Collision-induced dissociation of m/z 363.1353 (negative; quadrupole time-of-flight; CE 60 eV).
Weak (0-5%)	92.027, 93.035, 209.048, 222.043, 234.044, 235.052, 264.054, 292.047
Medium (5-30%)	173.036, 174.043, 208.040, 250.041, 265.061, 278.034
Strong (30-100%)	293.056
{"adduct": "[M-H]-", "formula": "C21H20N2O4", "smiles": "CN1C(=O)c2ccc(NC(=O)c3ccc(OC4CCCC4)cc3)cc2C1=O"}
